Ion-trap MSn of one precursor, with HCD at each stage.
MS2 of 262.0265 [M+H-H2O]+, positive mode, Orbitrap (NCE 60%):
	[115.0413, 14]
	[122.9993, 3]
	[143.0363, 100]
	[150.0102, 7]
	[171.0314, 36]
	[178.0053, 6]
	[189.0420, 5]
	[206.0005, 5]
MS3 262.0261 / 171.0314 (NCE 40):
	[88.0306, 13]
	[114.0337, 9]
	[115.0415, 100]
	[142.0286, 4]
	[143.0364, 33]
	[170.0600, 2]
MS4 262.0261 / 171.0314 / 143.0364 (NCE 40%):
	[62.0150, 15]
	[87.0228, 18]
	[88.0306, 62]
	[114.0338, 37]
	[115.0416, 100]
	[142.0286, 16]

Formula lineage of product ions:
C13H9ClNO3+, minus C3H4ClO gives C10H5NO2+, minus CO gives C9H5NO+
{"formula": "C13H10ClNO4", "smiles": "c12c(Cl)cc(-c3c[nH]cc3C(=O)O)cc1OCCO2", "name": "4-(8-chloro-2,3-dihydro-1,4-benzodioxin-6-yl)-1H-pyrrole-3-carboxylic acid"}
